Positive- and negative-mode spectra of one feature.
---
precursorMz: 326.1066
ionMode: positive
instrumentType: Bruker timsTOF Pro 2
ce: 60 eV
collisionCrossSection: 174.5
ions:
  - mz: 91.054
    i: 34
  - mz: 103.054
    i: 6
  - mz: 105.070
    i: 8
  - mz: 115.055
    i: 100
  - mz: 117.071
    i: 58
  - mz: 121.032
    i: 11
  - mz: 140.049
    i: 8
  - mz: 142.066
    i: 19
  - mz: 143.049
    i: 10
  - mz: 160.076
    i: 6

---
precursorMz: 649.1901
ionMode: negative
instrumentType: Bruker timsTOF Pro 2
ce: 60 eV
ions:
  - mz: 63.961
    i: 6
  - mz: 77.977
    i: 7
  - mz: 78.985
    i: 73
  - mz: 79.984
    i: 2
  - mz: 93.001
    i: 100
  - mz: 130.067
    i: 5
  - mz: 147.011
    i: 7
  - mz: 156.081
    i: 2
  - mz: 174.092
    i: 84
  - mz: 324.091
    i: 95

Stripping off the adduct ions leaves 325.0993 from 326.1066 as [M+H]+; 325.0987 from 649.1901 as [2M-H]-.
- What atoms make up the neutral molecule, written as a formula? C15H19NO5S
- For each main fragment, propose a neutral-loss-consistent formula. from the [2M-H]- precursor, 324.091 C15H18NO5S-, 174.092 C11H12NO-, 147.011 C5H7O3S-, 93.001 C2H5O2S-, 78.985 CH3O2S-
- What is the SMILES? CS(=O)(=O)CCCC(=O)N1CCc2c(cccc2C(=O)O)C1
